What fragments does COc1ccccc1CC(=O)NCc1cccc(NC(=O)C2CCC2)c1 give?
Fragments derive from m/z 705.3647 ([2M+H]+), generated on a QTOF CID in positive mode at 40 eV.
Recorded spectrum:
188.107 65 C12H14NO+
205.134 100 C12H17N2O+
271.147 4
308.165 9
353.186 63 C21H25N2O3+
